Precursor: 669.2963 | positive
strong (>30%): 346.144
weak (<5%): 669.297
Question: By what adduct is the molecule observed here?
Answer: [2M+Na]+
Question: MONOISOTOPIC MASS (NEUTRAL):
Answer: 323.1533
Question: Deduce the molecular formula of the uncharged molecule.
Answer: C17H22FNO4
Question: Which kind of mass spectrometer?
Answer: Bruker timsTOF Pro 2
Question: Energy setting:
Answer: stepped 20/40/60 eV
Question: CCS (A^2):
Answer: 258.3
